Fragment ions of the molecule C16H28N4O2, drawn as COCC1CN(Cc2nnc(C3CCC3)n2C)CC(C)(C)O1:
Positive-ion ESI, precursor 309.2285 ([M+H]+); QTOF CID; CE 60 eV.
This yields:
84.0444 (60), 85.0883 (51), 98.0990 (100), 100.0782 (46), 110.0714 (79), 112.0775 (41), 127.1007 (90), 172.1318 (57)
